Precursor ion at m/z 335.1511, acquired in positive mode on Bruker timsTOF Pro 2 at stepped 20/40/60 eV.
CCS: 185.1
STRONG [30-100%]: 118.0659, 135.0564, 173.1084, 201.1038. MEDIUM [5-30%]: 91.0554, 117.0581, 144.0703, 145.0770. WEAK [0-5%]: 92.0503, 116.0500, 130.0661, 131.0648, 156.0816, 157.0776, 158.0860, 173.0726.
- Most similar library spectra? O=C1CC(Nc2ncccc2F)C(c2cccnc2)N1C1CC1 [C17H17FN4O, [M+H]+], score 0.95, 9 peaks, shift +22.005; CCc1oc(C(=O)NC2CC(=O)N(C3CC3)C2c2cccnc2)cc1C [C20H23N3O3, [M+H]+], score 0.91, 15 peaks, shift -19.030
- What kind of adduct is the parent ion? [M+H]+
- Formula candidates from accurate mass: C14H21F3N4S (-0.2 ppm), C19H18N4O2 (+2.5 ppm), C14H19ClN8 (+5.1 ppm), C16H19F5N2 (-9.0 ppm); 57 CHNOPSFCl formulas within 10 ppm
- What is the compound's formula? C19H18N4O2
- Give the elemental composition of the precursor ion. C19H19N4O2+
- Top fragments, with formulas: 201.1038 C12H13N2O+; 173.1084 C11H13N2+; 158.0860 C10H10N2+; 145.0770 C9H9N2+; 144.0703 C9H8N2+; 135.0564 C7H7N2O+; 118.0659 C8H8N+; 117.0581 C8H7N+
- Degrees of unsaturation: 13
- Substructures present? lactam; benzene ring; pyridine
- Structure, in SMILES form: O=C1CC(Nc2nc3ccccc3o2)C(c2cccnc2)N1C1CC1
